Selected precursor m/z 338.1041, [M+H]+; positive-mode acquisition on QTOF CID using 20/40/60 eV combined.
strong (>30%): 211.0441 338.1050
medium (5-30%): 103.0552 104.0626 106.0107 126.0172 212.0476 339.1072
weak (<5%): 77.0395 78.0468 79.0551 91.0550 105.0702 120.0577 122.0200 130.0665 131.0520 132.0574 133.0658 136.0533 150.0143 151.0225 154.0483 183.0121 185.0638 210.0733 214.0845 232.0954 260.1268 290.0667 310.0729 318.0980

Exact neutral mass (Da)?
337.0959
Composition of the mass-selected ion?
C14H19F3NO3S+
Detected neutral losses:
C2H4 (ethylene) to 310.0729
Based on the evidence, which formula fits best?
C14H18F3NO3S
Unsaturation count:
5
Structure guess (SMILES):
CCc1ccc(C(=O)N(CC)CC(F)(F)F)cc1S(C)(=O)=O
Exam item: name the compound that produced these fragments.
N,4-diethyl-3-methanesulfonyl-N-(2,2,2-trifluoroethyl)benzamide
